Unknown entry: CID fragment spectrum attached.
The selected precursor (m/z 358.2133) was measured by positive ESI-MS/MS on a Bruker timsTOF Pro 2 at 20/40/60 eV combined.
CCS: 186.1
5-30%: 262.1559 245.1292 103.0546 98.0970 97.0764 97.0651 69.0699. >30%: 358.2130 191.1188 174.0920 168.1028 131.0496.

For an [M+H]+ ion, the uncharged species has mass 358.2133 - 1.0073 = 357.2060 Da.
My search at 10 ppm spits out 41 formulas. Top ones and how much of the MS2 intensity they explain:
C13H27N9OS +0.3 ppm, 100%
C20H27N3O3 +2.2 ppm, 100%
C14H28N7O2P +5.1 ppm, 97%
C13H24FN9O2 +6.5 ppm, 100%
Tied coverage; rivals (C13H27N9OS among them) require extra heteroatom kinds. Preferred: C20H27N3O3, +2.2 ppm, RDBE 9.
Candidate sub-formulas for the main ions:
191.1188 C11H15N2O+, loss of C9H13NO2
174.0920 C11H12NO+, loss of C9H16N2O2
168.1028 C9H14NO2+, loss of C11H14N2O
131.0496 C9H7O+, loss of C11H21N3O2
69.0699 C5H9+, loss of C15H19N3O3
Matched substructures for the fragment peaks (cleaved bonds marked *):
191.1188 *N1CCNC(=O)CC1c1ccccc1
174.0920 *CCNC(=O)CC(*)c1ccccc1
168.1028 *C(=O)CCNC(=O)C1CCCC1
131.0496 *C(=O)CC(*)c1ccccc1
Formula C20H27N3O3 - structure O=C1CC(c2ccccc2)N(C(=O)CCNC(=O)C2CCCC2)CCN1.
